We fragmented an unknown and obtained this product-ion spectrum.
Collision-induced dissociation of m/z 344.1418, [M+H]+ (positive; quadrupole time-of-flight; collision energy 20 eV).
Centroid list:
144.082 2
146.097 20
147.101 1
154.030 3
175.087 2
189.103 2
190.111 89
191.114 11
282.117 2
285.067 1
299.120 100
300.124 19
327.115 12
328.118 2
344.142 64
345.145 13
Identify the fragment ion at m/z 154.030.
C7H5FNO2+
From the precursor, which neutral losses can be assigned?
H3N (ammonia) to 327.115, CH3NO (formamide (or NH3 + CO)) to 299.120
What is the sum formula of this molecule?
C18H18FN3O3
rdbe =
11
Please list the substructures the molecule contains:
amide; aniline nitrogen; nitro; benzene ring; aryl fluoride
Proposed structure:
CC1CC(C(N)=O)c2ccccc2N1Cc1c(F)cccc1[N+](=O)[O-]
Compound:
1-[(2-fluoro-6-nitrophenyl)methyl]-2-methyl-1,2,3,4-tetrahydroquinoline-4-carboxamide
